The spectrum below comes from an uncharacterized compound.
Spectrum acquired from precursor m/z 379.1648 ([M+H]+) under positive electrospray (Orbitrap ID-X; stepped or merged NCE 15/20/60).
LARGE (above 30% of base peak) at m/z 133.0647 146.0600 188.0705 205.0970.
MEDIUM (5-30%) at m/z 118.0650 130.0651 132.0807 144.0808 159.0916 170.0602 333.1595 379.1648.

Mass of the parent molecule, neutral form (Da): 378.1580
Label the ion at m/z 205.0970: C11H13N2O2+
What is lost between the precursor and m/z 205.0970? C11H10O2
What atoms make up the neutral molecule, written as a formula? C22H22N2O4
Unsaturation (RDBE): 13
Can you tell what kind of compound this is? Organic acids and derivatives > Carboxylic acids and derivatives
Detected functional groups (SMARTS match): carboxylic acid, amide, benzene ring, indole
Annotated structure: O=C(CCc1ccc2c(c1)CCO2)NC(Cc1c[nH]c2ccccc12)C(=O)O
